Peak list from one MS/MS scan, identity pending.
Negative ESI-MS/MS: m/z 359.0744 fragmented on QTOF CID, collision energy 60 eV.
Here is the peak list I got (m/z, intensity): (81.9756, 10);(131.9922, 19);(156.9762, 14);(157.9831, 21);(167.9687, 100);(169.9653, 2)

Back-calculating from [M-H]-, 359.0744 + 1.0073 yields a neutral mass of 360.0817 Da.
Accurate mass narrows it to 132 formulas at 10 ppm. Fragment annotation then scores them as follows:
C12H14F2N6O3S +0.2 ppm, 100%
C13H18FN4O3PS -1.2 ppm, 100%
C17H17ClN4OS +1.4 ppm, 99%
C9H15F3N6O4S -3.0 ppm, 100%
Coverage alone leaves C17H17ClN4OS and C12H14F2N6O3S tied. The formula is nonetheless C17H17ClN4OS (+1.4 ppm, RDBE 11).
Fragment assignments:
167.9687 C7H3ClNS-, loss of C10H13N3O
131.9922 C7H2NS-, loss of C10H14ClN3O
Explained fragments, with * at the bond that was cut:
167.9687 *c1nc2cc(Cl)ccc2s1
131.9922 *c1ccc2sc(*)nc2c1
Pretty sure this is C#CCCC1(CCNC(=O)CCc2nc3cc(Cl)ccc3s2)N=N1 - formula checks out as C17H17ClN4OS.
